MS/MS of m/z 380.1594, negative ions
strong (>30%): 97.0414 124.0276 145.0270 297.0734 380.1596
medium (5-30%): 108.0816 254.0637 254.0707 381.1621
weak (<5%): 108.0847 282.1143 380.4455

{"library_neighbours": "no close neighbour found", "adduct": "[M-H]-", "candidate_formulas": "C20H26F2NO2P (-0.6 ppm), C19H22F3N3O2 (+0.7 ppm), C14H20FN9O3 (-1.7 ppm); 79 CHNOPSFCl formulas within 10 ppm", "formula": "C19H22F3N3O2", "fragments": "145.0270 C7H4F3-, 124.0276 C5H4N2O2-, 108.0816 C7H10N-", "rdbe": "9", "smiles": "Cn1nc(C(=O)NC(c2cccc(C(F)(F)F)c2)C2CCCCC2)cc1O", "name": "N-{cyclohexyl[3-(trifluoromethyl)phenyl]methyl}-5-hydroxy-1-methyl-1H-pyrazole-3-carboxamide", "instrument": "Bruker timsTOF Pro 2", "collision_energy": "40 eV", "ccs": "200.9"}
